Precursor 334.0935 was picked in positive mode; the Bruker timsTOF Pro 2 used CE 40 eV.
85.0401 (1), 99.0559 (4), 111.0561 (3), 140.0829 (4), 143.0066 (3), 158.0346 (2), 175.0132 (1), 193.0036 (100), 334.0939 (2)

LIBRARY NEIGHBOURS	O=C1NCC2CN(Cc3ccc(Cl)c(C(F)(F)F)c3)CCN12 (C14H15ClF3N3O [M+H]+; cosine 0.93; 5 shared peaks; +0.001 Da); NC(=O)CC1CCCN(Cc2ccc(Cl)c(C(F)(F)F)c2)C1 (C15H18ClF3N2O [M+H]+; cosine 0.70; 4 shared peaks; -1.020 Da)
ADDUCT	[M+H]+
FORMULA	C14H15ClF3N3O
FRAGMENTS	193.0036 C8H5ClF3+; 140.0829 C6H10N3O+; 99.0559 C4H7N2O+
SMILES	FC(F)(F)c1cc(Cl)cc(CN2CCN3C(=O)NCC3C2)c1
